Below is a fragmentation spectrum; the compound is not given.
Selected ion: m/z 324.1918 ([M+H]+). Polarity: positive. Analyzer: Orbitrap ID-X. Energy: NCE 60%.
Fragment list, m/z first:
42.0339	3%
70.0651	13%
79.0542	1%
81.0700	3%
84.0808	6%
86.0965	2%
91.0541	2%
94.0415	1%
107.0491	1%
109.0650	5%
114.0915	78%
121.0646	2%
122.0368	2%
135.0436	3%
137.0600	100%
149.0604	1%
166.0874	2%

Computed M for [M+H]+: 324.1918 - 1.0073 = 323.1845
There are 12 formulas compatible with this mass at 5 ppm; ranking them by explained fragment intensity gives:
C16H25N3O4 +0.1 ppm, 99%
C10H26N7O3P +3.2 ppm, 53%
C9H22FN9O3 +4.8 ppm, 52%
C9H25N9O2S -2.1 ppm, 51%
C11H26ClN7O2 +2.7 ppm, 50%
The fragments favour C16H25N3O4 (+0.1 ppm; RDBE 6).
Going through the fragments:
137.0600 C8H9O2+, loss of C8H17N3O2
114.0915 C6H12NO+, loss of C10H14N2O3
109.0650 C7H9O+, loss of C9H17N3O3
84.0808 C5H10N+, loss of C11H16N2O4
70.0651 C4H8N+, loss of C12H18N2O4
42.0339 C2H4N+, loss of C14H22N2O4
Structure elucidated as C(CNCc1cccc(OC)c1OCC(N)=O)N1CCOCC1; its formula is C16H25N3O4.
